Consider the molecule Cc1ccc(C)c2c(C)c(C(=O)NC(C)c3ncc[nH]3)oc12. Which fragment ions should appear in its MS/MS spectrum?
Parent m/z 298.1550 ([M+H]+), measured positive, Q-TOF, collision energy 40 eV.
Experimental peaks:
strong (>30%): 95.0607 187.0758
medium (5-30%): 131.0858 204.1022
weak (<5%): 133.1011 91.0547 161.0962 116.0624
